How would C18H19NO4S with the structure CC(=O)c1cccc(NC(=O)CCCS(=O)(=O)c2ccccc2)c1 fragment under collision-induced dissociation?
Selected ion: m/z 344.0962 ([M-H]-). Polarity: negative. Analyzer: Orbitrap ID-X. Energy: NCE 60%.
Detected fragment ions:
m/z | 63.9618 | 93.0338 | 134.0602 | 141.0006
Relative intensity | 528 | 141 | 33 | 999
assignment | O2S- | - | - | -
